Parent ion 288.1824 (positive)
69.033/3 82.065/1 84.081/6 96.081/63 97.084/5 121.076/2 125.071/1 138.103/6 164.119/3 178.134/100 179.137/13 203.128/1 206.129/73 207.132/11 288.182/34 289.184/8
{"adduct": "[M+H]+", "neutral_mass": "287.1746", "formula": "C15H21N5O", "fragments": "206.129 C11H16N3O+, 178.134 C10H16N3+, 164.119 C9H14N3+, 138.103 C7H12N3+, 96.081 C6H10N+, 84.081 C5H10N+", "rdbe": "8", "smiles": "Cc1cnn(CC2CCCN2Cc2noc(C3CC3)n2)c1", "instrument": "Bruker timsTOF Pro 2", "collision_energy": "20 eV", "ccs": "168.8"}
